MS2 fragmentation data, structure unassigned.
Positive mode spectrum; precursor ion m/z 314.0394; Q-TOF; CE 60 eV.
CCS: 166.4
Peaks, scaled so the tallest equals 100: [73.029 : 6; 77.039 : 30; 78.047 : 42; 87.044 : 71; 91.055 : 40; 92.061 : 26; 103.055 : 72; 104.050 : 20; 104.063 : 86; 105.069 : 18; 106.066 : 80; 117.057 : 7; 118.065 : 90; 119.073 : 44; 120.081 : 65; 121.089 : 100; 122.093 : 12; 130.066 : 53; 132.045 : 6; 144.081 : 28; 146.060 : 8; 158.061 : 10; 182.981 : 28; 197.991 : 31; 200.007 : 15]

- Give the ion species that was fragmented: [M+H]+
- The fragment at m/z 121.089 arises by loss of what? C5H6BrO3
- What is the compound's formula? C13H16BrNO3
- Top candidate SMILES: Cc1cc(NC(=O)C2COCCO2)cc(C)c1Br
